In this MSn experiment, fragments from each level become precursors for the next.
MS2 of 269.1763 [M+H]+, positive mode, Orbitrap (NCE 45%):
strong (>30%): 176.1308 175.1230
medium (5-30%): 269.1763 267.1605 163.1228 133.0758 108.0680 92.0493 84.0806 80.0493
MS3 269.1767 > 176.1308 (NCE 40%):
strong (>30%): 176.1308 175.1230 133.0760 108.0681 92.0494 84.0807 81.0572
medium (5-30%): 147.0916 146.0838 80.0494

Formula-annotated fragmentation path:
C16H21N4+ -(C5H5N2)-> C11H16N2+
FORMULA: C16H20N4
SMILES: c1ccc(NCc2ccnc(N3CCCCC3)c2)nc1
